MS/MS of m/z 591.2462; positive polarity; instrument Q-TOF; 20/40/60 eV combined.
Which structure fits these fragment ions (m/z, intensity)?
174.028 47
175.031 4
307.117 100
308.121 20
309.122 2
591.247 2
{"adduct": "[2M+Na]+", "formula": "C15H16N4O2", "smiles": "Cn1ccnc(NC(=O)N2CCc3ccccc3C2)c1=O"}
